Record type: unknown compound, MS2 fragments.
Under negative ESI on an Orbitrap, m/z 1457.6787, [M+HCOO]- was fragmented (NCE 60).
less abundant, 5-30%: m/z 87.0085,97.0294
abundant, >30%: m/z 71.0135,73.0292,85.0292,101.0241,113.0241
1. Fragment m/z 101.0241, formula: C4H5O3-
2. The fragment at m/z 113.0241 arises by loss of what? C62H104O31
3. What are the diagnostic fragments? 113.0241 = hexuronic-acid or hexose ring fragment
4. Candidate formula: C66H108O32
5. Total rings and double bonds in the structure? 13
6. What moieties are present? ester; alcohol; glycoside
7. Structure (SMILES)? O1C(CO)C(OC2OC(C)C(OC3OC(CO)C(O)C(O)C3O)C(O)C2O)C(O)C(O)C1OCC1OC(OC(=O)C23CCC(C)(C)CC2C2=CCC4C5(C)CCC(OC6OC(CO)C(O)C(OC7OC(CO)C(O)C(O)C7O)C6O)C(C)(C)C5CCC4(C)C2(C)CC3)C(O)C(O)C1O
